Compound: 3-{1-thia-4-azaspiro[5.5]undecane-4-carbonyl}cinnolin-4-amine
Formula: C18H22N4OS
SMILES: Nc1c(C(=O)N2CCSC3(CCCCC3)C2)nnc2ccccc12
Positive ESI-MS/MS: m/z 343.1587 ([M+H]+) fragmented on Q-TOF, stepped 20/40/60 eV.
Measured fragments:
89.039	40
90.034	94
95.086	47
116.050	59
117.045	421
144.055	76
146.072	34
171.067	40
172.051	397
172.116	25
186.057	20
231.070	41
249.081	79
343.159	999
CCS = 184.4
